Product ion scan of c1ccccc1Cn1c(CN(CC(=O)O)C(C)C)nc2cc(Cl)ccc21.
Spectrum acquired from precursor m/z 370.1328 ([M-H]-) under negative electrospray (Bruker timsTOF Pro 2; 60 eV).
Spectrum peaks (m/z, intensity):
176.0023[100]
192.0331[52]
164.0142[23]
165.0218[18]
220.0652[10]
240.0438[4]
241.0543[4]
177.0221[3]
205.0764[3]
239.0376[2]
Collision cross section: 203.1
